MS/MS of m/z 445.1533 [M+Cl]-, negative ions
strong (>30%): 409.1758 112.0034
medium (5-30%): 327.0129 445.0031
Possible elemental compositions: C23H26N2O5 (-0.7 ppm), C14H28FN6O5P (-0.9 ppm), C17H31ClF4O4 (-2.0 ppm), C16H32ClN4O4P (-2.6 ppm), C18H29F3N2O3S (-2.9 ppm); 60 CHNOPSFCl formulas within 5 ppm. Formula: C23H26N2O5. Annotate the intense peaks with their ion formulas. 409.1758 C23H25N2O5-. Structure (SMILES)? COc1cc(C(=O)Nc2ccc3c(c2)N(C(=O)C2CC2)CCC3)cc(OC)c1OC. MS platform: Orbitrap ID-X. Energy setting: 20% (normalized).
